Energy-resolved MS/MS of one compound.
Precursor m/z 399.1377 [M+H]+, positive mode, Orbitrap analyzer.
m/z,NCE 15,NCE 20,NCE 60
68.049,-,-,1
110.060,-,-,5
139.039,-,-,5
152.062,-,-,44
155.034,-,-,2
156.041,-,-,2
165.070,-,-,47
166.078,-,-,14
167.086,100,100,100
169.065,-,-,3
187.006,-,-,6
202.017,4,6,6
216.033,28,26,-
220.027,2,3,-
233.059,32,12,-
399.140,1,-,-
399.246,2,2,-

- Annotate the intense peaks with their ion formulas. 216.033 C8H10NO4S+; 167.086 C13H11+; 166.078 C13H10+; 165.070 C13H9+; 152.062 C12H8+
- Suggest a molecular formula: C21H22N2O4S
- Can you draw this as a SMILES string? Cc1oc(C)c(S(N)(=O)=O)c1C(=O)N(C)Cc1ccccc1-c1ccccc1
